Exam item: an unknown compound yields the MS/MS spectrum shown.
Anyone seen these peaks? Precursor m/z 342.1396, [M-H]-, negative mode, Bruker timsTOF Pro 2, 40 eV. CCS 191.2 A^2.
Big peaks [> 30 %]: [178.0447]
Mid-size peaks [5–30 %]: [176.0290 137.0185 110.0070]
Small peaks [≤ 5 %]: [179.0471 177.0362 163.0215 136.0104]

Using [M-H]-, the arithmetic 342.1396 + 1.0073 gives 343.1469 Da for M.
Taking C17H21N5OS from the 48 candidates at 10 ppm (+0.6 ppm error, RDBE 10).
Annotated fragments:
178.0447 C8H8N3S-, loss of C9H12N2O
176.0290 C8H6N3S-, loss of C9H14N2O
Fragment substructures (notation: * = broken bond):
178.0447 *c1sc2nc(C)nc(N)c2c1C
176.0290 *c1sc2nc(C)nc(N)c2c1C
Identity: 4-amino-2,5-dimethyl-N-[(1-propyl-1H-pyrrol-3-yl)methyl]thieno[2,3-d]pyrimidine-6-carboxamide, C17H21N5OS, structure CCCn1ccc(CNC(=O)c2sc3nc(C)nc(N)c3c2C)c1.
